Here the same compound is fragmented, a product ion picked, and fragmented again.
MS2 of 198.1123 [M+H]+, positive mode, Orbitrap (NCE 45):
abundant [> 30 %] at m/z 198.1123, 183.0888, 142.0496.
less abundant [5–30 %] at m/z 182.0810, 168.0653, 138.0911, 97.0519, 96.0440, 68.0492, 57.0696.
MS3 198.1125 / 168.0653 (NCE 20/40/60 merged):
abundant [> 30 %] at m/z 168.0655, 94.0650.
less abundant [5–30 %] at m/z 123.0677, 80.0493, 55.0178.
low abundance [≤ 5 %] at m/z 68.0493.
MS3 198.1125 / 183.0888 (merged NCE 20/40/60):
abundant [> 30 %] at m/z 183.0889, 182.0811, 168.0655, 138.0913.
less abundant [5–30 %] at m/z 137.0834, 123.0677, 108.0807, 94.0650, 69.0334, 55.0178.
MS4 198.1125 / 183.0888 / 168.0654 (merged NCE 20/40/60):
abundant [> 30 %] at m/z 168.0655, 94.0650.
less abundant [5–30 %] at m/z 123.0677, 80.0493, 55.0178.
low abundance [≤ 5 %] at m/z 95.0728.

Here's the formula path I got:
C10H16NO3+, minus C2H6 gives C8H10NO3+
C10H16NO3+, minus CH3 gives C9H13NO3+, minus CH3 gives C8H10NO3+
Candidate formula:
C10H15NO3
Structure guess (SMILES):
Cc1nc(C(C)(C)C)oc1CC(=O)O
Identified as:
2-(2-tert-butyl-4-methyl-1,3-oxazol-5-yl)acetic acid
